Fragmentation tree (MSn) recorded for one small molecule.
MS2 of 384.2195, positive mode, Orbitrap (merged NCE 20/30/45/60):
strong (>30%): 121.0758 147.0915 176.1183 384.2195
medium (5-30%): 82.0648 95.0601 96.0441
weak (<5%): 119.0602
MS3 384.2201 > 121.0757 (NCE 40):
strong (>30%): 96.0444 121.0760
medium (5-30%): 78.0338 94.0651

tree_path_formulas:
C21H27FN5O+ -(C14H18FN3O)-> C7H9N2+
1. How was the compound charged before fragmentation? [M+H]+
2. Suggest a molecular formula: C21H26FN5O
3. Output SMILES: CN1CCCN(C(=O)CN2CCN(c3ccccn3)CC2)c2ccc(F)cc21
